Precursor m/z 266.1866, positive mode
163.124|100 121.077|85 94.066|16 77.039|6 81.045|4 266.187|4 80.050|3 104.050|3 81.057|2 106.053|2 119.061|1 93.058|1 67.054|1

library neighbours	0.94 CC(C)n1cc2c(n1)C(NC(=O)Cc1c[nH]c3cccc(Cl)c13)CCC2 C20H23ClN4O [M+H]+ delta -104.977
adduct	[M+H]+
candidate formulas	C14H23N3O2 (+1.1 ppm), C7H23N9S (-1.5 ppm), C11H24FN3O3 (-3.2 ppm), C12H28NO3P (-5.1 ppm); 7 CHNOPSFCl formulas within 10 ppm
formula	C14H23N3O2
precursor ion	C14H24N3O2+
fragments	163.124 C10H15N2+, 121.077 C7H9N2+, 94.066 C6H8N+
smiles	CCOCC(=O)NC1CCCc2cn(C(C)C)nc21
instrument	Bruker timsTOF Pro 2
collision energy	stepped 20/40/60 eV
ccs	164.0
